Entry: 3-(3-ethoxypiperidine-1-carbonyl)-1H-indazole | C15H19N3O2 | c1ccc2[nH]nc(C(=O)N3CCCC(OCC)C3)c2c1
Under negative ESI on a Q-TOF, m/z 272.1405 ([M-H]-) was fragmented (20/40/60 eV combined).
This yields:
272.1409|100
226.0985|58
117.0460|24
116.0269|12
88.0319|6
172.0520|5
198.0665|3
144.0335|2
CCS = 166.7
